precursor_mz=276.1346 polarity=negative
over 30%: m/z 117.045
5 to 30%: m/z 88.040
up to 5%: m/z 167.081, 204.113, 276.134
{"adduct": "[M-H]-", "candidate_formulas": "C9H20ClN7O (+0.3 ppm), C8H20N7O2P (+1.0 ppm), C12H21F2N3S (-2.0 ppm), C14H19N3O3 (-2.8 ppm), C14H22ClF2N (+3.6 ppm); 6 CHNOPSFCl formulas within 5 ppm", "formula": "C14H19N3O3", "smiles": "CC(O)C(=O)NC(C)(CO)Cn1cnc2ccccc21", "instrument": "Orbitrap ID-X", "collision_energy": "NCE 30"}
